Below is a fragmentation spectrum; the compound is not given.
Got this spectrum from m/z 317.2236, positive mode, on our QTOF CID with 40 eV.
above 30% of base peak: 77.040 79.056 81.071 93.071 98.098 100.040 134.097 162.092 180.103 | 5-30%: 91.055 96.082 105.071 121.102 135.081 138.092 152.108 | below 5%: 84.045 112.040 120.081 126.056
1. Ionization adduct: [M+H]+
2. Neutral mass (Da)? 316.2151
3. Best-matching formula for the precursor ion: C19H29N2O2+
4. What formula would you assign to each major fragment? 180.103 C10H14NO2+, 81.071 C6H9+, 79.056 C6H7+
5. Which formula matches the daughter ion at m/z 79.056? C6H7+
6. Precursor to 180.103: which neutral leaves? C9H15N
7. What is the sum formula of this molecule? C19H28N2O2
8. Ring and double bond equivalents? 7
9. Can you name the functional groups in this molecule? amide
10. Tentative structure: CC(C)(C)c1cnc(CCC(=O)N2CC3(CCC3)C2C2CC2)o1
11. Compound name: 3-(5-tert-butyl-1,3-oxazol-2-yl)-1-{1-cyclopropyl-2-azaspiro[3.3]heptan-2-yl}propan-1-one
